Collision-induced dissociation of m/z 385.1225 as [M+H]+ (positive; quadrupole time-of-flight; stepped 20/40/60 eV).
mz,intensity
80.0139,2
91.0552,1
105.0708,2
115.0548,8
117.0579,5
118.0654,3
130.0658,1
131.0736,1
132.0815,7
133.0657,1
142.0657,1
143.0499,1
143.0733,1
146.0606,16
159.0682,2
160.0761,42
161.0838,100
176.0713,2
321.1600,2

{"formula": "C20H20N2O4S", "fragments": "161.0838 C10H11NO+, 160.0761 C10H10NO+, 146.0606 C9H8NO+, 132.0815 C9H10N+, 115.0548 C9H7+", "groups": "amide, aniline nitrogen, sulfonamide, benzene ring, furan", "smiles": "CC(=O)N1CCc2ccc(S(=O)(=O)Nc3ccc4oc(C)c(C)c4c3)cc21"}
